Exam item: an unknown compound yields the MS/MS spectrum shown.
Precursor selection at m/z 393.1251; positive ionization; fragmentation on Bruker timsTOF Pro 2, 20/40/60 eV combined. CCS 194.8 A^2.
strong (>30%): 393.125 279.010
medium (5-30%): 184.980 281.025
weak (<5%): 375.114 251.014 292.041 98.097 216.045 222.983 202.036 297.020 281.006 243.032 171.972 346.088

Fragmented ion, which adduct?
[M+H]+
Formula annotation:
C19H22Cl2N4O
Tentative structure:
CC1(CN)CCN(C(=O)c2nn(-c3ccc(Cl)cc3Cl)c3c2CCC3)C1
